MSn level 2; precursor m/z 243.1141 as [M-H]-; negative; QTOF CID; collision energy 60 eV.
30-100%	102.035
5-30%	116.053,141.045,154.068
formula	C14H16N2O2
smiles	N#Cc1ccc(CNC(=O)C2CCOCC2)cc1
